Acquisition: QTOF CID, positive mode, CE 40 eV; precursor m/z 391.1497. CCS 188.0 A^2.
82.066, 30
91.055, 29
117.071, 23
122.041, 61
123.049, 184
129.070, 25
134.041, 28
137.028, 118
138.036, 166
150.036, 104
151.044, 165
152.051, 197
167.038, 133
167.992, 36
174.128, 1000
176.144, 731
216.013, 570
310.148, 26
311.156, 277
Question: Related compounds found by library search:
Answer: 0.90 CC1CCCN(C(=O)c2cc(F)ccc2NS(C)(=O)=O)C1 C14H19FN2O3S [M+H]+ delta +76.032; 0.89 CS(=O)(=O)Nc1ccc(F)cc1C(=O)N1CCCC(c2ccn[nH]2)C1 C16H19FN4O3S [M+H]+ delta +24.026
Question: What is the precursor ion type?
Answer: [M+H]+
Question: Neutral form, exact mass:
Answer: 390.1413
Question: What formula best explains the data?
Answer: C20H23FN2O3S
Question: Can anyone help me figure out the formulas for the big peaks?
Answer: 311.156 C19H20FN2O+, 216.013 C8H7FNO3S+, 152.051 C8H7FNO+, 138.036 C7H5FNO+, 122.041 C7H5FN+
Question: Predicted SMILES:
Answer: CS(=O)(=O)Nc1ccc(F)cc1C(=O)N1CCC(Cc2ccccc2)CC1
